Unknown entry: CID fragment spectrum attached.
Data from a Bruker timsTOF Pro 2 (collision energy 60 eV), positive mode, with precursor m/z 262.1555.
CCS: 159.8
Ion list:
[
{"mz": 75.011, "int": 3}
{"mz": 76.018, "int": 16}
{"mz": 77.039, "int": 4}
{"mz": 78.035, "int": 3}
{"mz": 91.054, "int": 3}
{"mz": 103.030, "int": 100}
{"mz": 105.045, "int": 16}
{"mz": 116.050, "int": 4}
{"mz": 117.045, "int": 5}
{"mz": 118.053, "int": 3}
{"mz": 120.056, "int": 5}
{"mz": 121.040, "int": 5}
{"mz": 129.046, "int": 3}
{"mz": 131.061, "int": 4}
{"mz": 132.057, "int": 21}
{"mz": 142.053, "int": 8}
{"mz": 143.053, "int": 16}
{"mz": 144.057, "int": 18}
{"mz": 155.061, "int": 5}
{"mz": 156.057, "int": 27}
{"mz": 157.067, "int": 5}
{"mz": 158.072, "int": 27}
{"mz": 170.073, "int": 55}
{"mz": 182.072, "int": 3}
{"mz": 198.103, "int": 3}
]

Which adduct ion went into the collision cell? [M+H]+
Exact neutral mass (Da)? 261.1477
Formula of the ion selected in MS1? C14H20N3O2+
Fragment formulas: 170.073 C10H8N3+; 158.072 C9H8N3+; 103.030 C6H3N2+
Peak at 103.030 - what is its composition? C6H3N2+
What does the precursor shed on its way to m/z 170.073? C4H12O2
Top-ranked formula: C14H19N3O2
rdbe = 7
Contained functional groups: methoxy, aniline nitrogen, nitrile, pyridine, morpholine
Report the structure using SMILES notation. COCC1CN(c2cc(C#N)ccn2)CC(C)(C)O1
